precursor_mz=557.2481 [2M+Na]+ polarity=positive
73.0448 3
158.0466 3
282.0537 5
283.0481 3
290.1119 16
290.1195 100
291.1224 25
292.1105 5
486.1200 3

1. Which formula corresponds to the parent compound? C14H21NO2S
2. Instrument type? Bruker timsTOF Pro 2
3. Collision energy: 60 eV
4. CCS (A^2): 247.7
